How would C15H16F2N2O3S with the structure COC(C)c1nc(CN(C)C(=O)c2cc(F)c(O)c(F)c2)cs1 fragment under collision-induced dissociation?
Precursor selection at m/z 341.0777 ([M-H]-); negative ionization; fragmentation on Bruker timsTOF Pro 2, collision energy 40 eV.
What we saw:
128.0077 100 C6H2F2O-
142.0233 11 C7H4F2O-
153.0493 46 C7H9N2S-
156.0029 68 C7H2F2O2-
184.0217 84 C8H4F2NO2-
185.0754 12 C8H13N2OS-
186.0372 11 C8H6F2NO2-
341.0787 24 C15H15F2N2O3S-
Ion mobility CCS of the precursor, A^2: 184.8
